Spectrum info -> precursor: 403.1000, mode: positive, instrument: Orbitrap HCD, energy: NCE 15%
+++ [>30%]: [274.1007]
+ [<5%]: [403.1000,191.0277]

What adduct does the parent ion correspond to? [M+H]+. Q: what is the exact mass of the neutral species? 402.0917. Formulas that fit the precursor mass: C15H17F6N2O2P (-1.1 ppm), C19H19ClN4O2S (+2.5 ppm), C17H12F6N4O (+3.0 ppm), C9H23Cl2F2N6O3P (+3.2 ppm); 109 CHNOPSFCl formulas within 5 ppm. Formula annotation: C19H19ClN4O2S. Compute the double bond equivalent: 12. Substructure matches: amide, pyridine, piperidine, thiophene, pyrazole, aryl chloride. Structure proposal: Cn1nc(-c2cccs2)cc1C(=O)N1CCCC(Oc2ccncc2Cl)C1.
